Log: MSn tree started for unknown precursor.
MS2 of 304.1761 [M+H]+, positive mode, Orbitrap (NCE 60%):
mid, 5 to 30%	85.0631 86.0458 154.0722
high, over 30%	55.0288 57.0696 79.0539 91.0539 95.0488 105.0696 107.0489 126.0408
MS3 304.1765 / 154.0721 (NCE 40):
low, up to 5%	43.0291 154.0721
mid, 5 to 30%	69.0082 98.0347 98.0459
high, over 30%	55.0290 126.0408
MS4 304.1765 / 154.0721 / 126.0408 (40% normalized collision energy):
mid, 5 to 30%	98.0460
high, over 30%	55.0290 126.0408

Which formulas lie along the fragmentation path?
C15H22N5O2+, minus C10H14O gives C5H8N5O+, minus C2H4 gives C3H4N5O+
Top-ranked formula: C15H21N5O2
What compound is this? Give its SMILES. CCC(C)c1ccc(OCC(=O)Nc2nnn(CC)n2)cc1
